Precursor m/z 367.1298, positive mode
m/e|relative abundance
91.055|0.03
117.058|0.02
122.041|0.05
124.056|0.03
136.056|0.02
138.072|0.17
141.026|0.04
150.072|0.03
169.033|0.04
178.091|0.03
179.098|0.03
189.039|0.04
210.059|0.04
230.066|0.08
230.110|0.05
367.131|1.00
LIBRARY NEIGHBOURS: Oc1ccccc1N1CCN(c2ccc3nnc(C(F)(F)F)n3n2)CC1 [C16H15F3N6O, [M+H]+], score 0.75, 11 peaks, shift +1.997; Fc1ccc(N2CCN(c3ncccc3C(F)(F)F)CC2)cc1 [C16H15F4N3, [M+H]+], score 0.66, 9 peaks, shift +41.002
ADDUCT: [M+H]+
FORMULA: C16H14F4N6
FRAGMENTS: 230.066 C8H7F3N5+; 210.059 C8H6F2N5+; 189.039 C6H4F3N4+; 179.098 C10H12FN2+; 169.033 C6H3F2N4+; 138.072 C8H9FN+; 124.056 C7H7FN+; 122.041 C7H5FN+
GROUPS: aniline nitrogen, benzene ring, piperazine, trifluoromethyl, aryl fluoride
SMILES: Fc1ccccc1N1CCN(c2ccc3nnc(C(F)(F)F)n3n2)CC1
INSTRUMENT: Bruker timsTOF Pro 2
COLLISION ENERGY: 20/40/60 eV combined
CCS: 182.6
